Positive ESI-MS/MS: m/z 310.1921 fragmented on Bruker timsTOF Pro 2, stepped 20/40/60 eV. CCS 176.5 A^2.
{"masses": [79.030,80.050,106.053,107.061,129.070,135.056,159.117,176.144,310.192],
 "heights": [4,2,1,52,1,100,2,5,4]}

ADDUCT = [M+H]+
NEUTRAL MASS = 309.1841
PRECURSOR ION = C19H24N3O+
FRAGMENTS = 176.144 C12H18N+, 135.056 C7H7N2O+, 107.061 C6H7N2+, 79.030 C4H3N2+
FORMULA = C19H23N3O
RDBE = 10
GROUPS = amide, benzene ring, pyrrolidine
SMILES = Cc1ccc(C)c(C2CCCN2C(=O)CCc2cnccn2)c1
